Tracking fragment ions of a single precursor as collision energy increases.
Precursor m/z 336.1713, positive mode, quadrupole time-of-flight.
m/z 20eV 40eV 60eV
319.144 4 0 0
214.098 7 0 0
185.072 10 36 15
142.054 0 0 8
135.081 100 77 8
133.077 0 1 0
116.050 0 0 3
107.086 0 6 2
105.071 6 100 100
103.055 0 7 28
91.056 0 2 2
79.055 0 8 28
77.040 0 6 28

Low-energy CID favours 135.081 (C9H11O+), whereas high-energy CID favours 105.071 (C8H9+).
{"adduct": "[M+H]+", "formula": "C20H21N3O2", "smiles": "COc1cc(C)ccc1CNC(=O)c1cc(C)n(-c2ccccc2)n1"}
